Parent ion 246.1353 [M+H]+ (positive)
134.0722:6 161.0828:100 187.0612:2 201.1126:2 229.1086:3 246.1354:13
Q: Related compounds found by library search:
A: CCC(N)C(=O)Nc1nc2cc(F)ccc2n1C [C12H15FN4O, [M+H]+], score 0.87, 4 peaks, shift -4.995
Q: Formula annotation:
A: C12H15N5O
Q: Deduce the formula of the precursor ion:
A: C12H16N5O+
Q: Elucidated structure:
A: CCC(N)C(=O)Nc1cnn(-c2ccccn2)c1
Q: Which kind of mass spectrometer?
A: Bruker timsTOF Pro 2
Q: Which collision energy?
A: 20 eV
Q: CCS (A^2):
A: 158.1
